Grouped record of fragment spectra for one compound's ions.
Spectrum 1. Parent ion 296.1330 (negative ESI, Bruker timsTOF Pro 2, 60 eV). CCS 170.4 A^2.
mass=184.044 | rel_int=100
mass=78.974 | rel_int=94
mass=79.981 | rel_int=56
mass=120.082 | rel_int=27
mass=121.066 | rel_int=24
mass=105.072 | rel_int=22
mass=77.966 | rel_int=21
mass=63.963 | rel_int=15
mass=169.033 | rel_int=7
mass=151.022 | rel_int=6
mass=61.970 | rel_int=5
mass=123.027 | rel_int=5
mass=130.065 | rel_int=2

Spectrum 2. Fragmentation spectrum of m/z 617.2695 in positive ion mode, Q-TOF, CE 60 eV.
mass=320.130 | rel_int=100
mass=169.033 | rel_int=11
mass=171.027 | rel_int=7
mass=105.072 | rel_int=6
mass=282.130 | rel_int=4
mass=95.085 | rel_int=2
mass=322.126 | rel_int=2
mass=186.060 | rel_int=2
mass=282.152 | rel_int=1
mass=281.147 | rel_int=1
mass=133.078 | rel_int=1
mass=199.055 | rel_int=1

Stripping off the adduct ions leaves 297.1403 from 296.1330 as [M-H]-, 297.1401 from 617.2695 as [2M+Na]+.
{"formula": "C15H23NO3S", "fragments": "from the [M-H]- precursor, 184.044 C8H10NO2S-, 105.072 C8H9-, 79.981 H2NO2S-, 78.974 HNO2S-, 77.966 NO2S-", "smiles": "c1(C)ccc(S(=O)(=O)NC2CCCCCC2O)c(C)c1", "name": "N-[(1R,2R)-2-hydroxycycloheptyl]-2,4-dimethylbenzene-1-sulfonamide"}
